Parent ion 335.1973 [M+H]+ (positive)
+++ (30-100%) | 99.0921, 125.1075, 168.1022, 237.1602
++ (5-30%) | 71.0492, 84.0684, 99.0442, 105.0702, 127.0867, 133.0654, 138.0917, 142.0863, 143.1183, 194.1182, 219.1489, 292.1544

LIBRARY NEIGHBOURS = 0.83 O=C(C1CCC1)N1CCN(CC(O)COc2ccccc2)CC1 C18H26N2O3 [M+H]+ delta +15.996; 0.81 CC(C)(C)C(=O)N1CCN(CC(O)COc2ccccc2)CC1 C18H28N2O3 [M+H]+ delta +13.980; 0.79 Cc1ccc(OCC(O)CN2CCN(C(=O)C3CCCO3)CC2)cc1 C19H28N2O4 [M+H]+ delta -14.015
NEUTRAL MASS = 334.1893
CANDIDATE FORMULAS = C18H26N2O4 (+2.3 ppm), C21H25F3 (-2.4 ppm), C16H31FN2S2 (-3.7 ppm), C18H29ClF2O (+7.6 ppm); 28 CHNOPSFCl formulas within 10 ppm
FORMULA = C18H26N2O4
FRAGMENTS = 237.1602 C13H21N2O2+, 168.1022 C9H14NO2+, 99.0921 C5H11N2+
SMILES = O=C(C1CCOC1)N1CCN(CC(O)COc2ccccc2)CC1
INSTRUMENT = Bruker timsTOF Pro 2
COLLISION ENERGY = 40 eV
CCS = 186.3
